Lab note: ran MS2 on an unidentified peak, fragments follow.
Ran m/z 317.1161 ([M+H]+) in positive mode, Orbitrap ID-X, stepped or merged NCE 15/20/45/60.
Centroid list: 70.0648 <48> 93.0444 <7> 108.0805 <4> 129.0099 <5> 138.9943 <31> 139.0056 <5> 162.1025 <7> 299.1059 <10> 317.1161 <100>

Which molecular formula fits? C16H17ClN4O
Predicted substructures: amide, aniline nitrogen, benzene ring, pyrrolidine, pyrimidine, aryl chloride
Compound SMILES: O=C(NCc1nccc(N2CCCC2)n1)c1cccc(Cl)c1
